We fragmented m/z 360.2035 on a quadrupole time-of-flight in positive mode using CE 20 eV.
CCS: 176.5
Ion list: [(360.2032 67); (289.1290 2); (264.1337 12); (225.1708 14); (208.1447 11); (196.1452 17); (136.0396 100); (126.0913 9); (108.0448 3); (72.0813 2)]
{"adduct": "[M+H]+", "formula": "C18H25N5O3", "groups": "amide, tertiary amine, pyridine, morpholine, pyrazole", "smiles": "c1cc(C2C(CNC(=O)Cn3ccccc3=O)OCCN2CC)n(C)n1"}
